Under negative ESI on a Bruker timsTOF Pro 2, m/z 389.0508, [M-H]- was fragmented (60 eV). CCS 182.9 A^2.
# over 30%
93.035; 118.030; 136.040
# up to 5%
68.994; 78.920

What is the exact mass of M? 390.0579. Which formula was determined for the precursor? C18H18BrN2O3-. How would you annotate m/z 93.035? C6H5O-. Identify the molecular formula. C18H19BrN2O3. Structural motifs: amide, benzene ring, aryl bromide. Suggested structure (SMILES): CCC(NC(=O)COc1ccc(C(N)=O)cc1)c1ccc(Br)cc1.
